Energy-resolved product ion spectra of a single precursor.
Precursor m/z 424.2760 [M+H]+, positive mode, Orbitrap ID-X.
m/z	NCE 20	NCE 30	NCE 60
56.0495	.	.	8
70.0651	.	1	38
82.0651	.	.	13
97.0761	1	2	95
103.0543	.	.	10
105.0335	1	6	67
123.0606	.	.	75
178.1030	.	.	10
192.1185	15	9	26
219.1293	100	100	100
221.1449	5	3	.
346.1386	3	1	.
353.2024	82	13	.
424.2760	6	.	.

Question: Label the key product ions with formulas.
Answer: 353.2024 C22H26FN2O+, 219.1293 C13H16FN2+, 192.1185 C12H15FN+, 123.0606 C8H8F+, 105.0335 C7H5O+, 103.0543 C8H7+, 97.0761 C5H9N2+, 82.0651 C5H8N+
Question: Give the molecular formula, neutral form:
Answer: C26H34FN3O
Question: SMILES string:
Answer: C(C(c1ccc(F)cc1)N1CCCC1)N1CCN(CC(C)C(=O)c2ccccc2)CC1
